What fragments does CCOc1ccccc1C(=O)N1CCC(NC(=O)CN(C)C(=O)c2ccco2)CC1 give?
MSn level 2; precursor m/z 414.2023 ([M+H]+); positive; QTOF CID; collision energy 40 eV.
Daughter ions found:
[77.039, 2]  [91.055, 4]  [93.035, 3]  [93.070, 7]  [95.013, 62]  [103.055, 5]
[121.029, 43]  [121.065, 100]  [131.050, 20]  [138.055, 57]  [149.060, 75]  [166.050, 12]
